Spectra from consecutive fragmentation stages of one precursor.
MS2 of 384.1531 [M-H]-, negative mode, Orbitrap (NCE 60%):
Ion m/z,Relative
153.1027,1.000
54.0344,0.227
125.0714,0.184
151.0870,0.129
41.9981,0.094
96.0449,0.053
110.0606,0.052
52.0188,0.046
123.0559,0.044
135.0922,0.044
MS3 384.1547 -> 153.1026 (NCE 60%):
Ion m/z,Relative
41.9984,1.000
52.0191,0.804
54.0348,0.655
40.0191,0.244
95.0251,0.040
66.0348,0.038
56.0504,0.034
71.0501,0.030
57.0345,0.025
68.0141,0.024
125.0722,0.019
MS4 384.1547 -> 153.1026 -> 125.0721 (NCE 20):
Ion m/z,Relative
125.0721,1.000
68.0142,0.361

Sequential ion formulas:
C18H21F3N3O3- -(C10H8F3NO2)-> C8H13N2O- -(C2H4)-> C6H9N2O-
Formula	C18H22F3N3O3
Smiles	O=C(NC1CC1)C1CCCN1C(=O)NCCc1ccc(OC(F)(F)F)cc1
